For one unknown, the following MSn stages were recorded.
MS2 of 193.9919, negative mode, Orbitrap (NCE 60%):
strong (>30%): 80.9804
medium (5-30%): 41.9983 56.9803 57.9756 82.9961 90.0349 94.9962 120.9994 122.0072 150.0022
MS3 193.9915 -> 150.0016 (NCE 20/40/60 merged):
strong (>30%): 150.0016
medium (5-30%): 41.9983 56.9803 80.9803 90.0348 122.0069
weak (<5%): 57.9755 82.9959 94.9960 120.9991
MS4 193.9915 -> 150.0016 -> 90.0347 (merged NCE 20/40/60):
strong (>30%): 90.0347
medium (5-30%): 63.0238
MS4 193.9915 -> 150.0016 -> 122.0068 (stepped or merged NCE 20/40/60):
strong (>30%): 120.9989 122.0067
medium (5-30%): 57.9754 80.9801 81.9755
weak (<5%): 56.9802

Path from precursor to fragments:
C8H4NO3S- -(CO2)-> C7H4NOS- -(COS)-> C6H4N-
C8H4NO3S- -(CO2)-> C7H4NOS- -(CO)-> C6H4NS-
{"adduct": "[M-H]-", "formula": "C8H5NO3S", "smiles": "O=C(O)c1cc2cc[nH]c(=O)c2s1"}
